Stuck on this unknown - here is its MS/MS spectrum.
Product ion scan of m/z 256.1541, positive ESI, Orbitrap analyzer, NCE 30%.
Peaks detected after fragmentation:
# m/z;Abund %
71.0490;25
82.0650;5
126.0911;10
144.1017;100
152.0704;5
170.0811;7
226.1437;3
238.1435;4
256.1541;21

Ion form [M+H]+; neutral M computed as 256.1541 - 1.0073 = 255.1468.
With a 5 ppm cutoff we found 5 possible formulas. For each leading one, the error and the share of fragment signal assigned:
C11H23F2NOS -0.1 ppm, 24%
C13H21NO4 -0.9 ppm, 100%
C8H22ClN5O2 +2.4 ppm, 0%
C7H22N5O3P +3.1 ppm, 86%
C14H22FNS +4.4 ppm, 3%
Fragments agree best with C13H21NO4, which has 4 rings plus double bonds and a -0.9 ppm error.
Reading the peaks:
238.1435 C13H20NO3+, loss of water (H2O)
170.0811 C8H12NO3+, loss of C5H10O
152.0704 C8H10NO2+, loss of C5H12O2
144.1017 C7H14NO2+, loss of C6H8O2
126.0911 C7H12NO+, loss of C6H10O3
82.0650 C5H8N+, loss of C8H14O4
71.0490 C4H7O+, loss of C9H15NO3
Identification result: 2-{1-[2-(oxolan-2-yl)acetyl]piperidin-4-yl}acetic acid (C13H21NO4) with SMILES O=C(O)CC1CCN(C(=O)CC2CCCO2)CC1.
